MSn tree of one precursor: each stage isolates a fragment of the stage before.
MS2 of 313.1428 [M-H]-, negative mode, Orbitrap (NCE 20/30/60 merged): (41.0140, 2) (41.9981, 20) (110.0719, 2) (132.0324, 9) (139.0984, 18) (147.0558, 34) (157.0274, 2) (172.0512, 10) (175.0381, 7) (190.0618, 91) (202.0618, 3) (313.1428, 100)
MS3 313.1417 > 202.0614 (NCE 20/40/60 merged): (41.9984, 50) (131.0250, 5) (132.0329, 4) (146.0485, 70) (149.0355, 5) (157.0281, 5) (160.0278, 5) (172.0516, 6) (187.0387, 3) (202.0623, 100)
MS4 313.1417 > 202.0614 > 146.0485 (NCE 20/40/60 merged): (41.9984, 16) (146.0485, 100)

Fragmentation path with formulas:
C15H17N6O2- -(C5H9N3)-> C10H8N3O2- -(C2H2NO)-> C8H6N2O-
Q: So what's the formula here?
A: C15H18N6O2
Q: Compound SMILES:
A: n1c(C(C)C)n[nH]c1CNC(=O)c1ccc2[nH]c(=O)n(C)c2c1
